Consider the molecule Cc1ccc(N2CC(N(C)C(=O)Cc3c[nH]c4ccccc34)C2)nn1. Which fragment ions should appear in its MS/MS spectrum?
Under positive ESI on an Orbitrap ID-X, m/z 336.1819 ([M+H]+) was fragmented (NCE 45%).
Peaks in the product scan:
abundant at m/z 148.0866.
less abundant at m/z 44.0494, 88.0755, 130.0649, 179.1289, 222.1024, 249.1132.
low abundance at m/z 336.1810.
